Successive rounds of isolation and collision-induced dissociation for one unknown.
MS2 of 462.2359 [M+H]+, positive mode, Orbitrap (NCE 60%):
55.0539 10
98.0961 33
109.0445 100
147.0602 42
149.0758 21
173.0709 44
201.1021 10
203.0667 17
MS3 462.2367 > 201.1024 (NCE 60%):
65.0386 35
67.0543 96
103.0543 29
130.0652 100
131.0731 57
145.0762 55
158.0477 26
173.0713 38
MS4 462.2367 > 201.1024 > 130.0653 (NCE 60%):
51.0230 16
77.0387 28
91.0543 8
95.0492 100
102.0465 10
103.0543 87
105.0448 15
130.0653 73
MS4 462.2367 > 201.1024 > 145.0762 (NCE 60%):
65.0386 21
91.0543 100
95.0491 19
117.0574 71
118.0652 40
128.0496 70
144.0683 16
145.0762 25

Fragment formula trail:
C28H30F2N3O+ -(C16H17F2N)-> C12H13N2O+ -(C3H4O)-> C9H9N2+
1. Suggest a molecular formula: C28H29F2N3O
2. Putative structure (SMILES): O=c1[nH]c2ccccc2n1C1CCN(CCCC(c2ccc(F)cc2)c2ccc(F)cc2)CC1
3. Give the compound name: pimozide
